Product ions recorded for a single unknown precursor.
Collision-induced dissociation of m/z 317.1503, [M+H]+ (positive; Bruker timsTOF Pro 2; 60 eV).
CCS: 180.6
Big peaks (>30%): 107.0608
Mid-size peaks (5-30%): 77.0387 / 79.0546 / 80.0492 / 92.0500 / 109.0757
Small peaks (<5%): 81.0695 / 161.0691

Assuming [M+H]+, what neutral mass results? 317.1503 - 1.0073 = 316.1430 Da.
Formula: C17H20N2O4, +2.3 ppm, RDBE 9 (one of 47 candidates at 10 ppm).
Going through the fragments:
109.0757 C6H9N2+, loss of C11H12O4
107.0608 C6H7N2+, loss of C11H14O4
92.0500 C6H6N+, loss of C11H15NO4
81.0695 C6H9+, loss of C11H12N2O4
80.0492 C5H6N+, loss of C12H15NO4
79.0546 C6H7+, loss of C11H14N2O4
77.0387 C6H5+, loss of C11H16N2O4; phenyl
The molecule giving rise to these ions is O=C(O)C1CC=CCC1C(=O)Nc1ccc(NC(=O)CC)cc1 (C17H20N2O4).
